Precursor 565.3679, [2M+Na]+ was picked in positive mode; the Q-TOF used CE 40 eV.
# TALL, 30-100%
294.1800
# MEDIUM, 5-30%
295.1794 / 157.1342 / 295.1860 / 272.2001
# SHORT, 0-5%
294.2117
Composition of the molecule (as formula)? C13H25N3O3. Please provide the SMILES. CN(CC(O)CN1CCOCC1)C(=O)C1CCCN1.
